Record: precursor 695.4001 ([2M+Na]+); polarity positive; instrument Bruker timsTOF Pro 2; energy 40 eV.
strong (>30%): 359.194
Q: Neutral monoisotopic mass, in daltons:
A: 336.2049
Q: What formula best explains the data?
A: C18H28N2O4
Q: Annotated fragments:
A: 359.194 C18H28N2NaO4+
